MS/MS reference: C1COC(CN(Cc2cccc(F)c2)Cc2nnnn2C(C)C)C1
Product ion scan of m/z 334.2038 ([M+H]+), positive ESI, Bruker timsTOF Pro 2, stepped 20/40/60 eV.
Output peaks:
- 222.130 (I=100) = C13H17FNO+
- 178.103 (I=7) = C11H13FN+
- 109.045 (I=94) = C7H6F+
- 83.029 (I=5)
Ion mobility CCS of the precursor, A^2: 176.3
